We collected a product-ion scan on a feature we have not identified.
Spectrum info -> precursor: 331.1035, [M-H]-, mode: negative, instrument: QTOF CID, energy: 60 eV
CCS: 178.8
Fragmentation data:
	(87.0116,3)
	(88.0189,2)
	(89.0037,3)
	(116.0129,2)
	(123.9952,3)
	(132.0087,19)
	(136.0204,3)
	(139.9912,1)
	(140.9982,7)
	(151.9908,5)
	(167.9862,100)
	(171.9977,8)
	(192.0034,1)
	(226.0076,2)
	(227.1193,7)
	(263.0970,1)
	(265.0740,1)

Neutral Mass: 332.1103
Precursor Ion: C15H18ClF2N2O2-
Fragments: 227.1193 C14H15N2O-; 167.9862 C7H3ClNO2-; 132.0087 C7H2NO2-
Formula: C15H19ClF2N2O2
Rdbe: 6
Groups: amide; tertiary amine; benzene ring; piperidine; aryl chloride
Smiles: CC1CC(C(=O)Nc2ccc(OC(F)F)c(Cl)c2)CCN1C
